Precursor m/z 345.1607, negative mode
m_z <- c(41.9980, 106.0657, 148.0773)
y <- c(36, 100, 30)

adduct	[M-H]-
formula	C22H22N2O2
diagnostic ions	41.9980 = cyanate
name	PLpro inhibitor
smiles	CC(=O)Nc1ccc(C)c(C(=O)NC(C)c2cccc3ccccc23)c1
instrument	Orbitrap ID-X
collision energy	NCE 60%
